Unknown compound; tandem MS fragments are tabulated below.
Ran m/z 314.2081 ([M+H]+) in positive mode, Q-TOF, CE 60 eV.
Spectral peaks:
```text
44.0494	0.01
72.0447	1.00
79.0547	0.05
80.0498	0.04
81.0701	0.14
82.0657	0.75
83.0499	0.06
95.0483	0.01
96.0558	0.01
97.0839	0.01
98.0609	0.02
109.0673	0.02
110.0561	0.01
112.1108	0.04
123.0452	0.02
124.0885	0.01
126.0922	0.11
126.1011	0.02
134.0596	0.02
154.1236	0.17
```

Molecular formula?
C15H27N3O4
Please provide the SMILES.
CN(C)C(=O)CC1CCN(C(=O)NCC2COCCO2)CC1
